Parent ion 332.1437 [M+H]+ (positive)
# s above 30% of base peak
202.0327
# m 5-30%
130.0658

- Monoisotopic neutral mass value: 331.1354
- Elemental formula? C17H21N3O2S
- Which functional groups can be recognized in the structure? amide, alcohol, tertiary amine, pyridine, pyrrolidine, thiophene
- Please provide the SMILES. Cc1cnccc1-c1ccc(C(=O)N2CC(O)C(N(C)C)C2)s1
- Which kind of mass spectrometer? Bruker timsTOF Pro 2
- Which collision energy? 40 eV
